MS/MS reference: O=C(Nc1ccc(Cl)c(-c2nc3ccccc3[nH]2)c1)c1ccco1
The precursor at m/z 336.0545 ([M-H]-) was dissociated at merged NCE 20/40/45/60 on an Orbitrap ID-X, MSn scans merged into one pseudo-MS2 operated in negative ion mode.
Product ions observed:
strong (>30%): 268.0281
medium (5-30%): 336.0536 232.0515 225.0224 41.9984
weak (<5%): 250.0621 204.0565 189.0457 87.0114 67.0184
